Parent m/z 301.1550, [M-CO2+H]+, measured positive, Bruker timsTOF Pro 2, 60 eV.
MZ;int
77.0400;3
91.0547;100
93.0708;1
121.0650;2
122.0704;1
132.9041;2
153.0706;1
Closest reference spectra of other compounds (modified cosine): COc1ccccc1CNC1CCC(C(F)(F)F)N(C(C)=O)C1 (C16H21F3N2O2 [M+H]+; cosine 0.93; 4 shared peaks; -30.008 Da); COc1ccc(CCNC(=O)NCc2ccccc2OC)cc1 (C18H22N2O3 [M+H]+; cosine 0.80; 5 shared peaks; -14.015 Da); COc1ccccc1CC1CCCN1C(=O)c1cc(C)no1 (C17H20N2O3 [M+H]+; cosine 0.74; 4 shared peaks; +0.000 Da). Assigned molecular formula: C18H20N2O5. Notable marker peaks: 91.0547 = benzyl/tropylium, 77.0400 = phenyl. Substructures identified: methoxy, urea, benzene ring. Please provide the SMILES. c12cc(OCCNC(=O)NCc3ccccc3OC)ccc1OCO2.
